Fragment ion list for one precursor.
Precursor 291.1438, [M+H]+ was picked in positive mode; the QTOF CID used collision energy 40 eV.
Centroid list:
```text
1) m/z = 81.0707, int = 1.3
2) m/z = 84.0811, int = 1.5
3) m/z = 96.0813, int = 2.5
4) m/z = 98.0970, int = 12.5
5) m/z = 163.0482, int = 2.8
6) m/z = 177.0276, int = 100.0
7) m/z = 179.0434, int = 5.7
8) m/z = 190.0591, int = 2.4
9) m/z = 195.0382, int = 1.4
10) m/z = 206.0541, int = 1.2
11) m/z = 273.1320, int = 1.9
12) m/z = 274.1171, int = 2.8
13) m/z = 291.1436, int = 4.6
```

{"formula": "C12H17F3N4O", "smiles": "O=C(NCC1CCCNC1)c1ccn(CC(F)(F)F)n1"}
